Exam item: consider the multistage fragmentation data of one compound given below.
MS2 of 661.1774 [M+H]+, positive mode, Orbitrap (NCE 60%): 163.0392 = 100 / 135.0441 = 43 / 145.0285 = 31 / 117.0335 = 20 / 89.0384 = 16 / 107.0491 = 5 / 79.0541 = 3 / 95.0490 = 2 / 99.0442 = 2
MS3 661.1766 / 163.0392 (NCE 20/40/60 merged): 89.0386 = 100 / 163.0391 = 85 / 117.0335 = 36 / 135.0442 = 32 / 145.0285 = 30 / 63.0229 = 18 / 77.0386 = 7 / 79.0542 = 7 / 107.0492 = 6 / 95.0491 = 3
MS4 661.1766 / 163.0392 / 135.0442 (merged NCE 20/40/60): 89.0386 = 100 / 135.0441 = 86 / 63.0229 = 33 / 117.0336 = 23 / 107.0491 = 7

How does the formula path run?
C31H33O16+, minus C22H26O13 gives C9H7O3+, minus CO gives C8H7O2+
1. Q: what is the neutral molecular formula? C31H32O16
2. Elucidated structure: O=C(CC(C)(O)CC(=O)O)OC1C(OC(=O)C=Cc2ccc(O)c(O)c2)CC(O)(C(=O)O)CC1OC(=O)C=Cc1ccc(O)c(O)c1
3. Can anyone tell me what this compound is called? 4-O-(4-Carboxy-3-hydroxy-3-methylbutanoyl)-3,5-di-O-caffeoylquinic acid
